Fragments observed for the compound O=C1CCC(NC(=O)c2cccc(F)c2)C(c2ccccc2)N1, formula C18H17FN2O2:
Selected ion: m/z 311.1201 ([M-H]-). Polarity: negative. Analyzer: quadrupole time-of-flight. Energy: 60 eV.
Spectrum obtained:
[75.0240, 63],[95.0301, 100],[100.0182, 15],[120.0236, 3],[160.0541, 3]
Ion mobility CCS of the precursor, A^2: 175.1
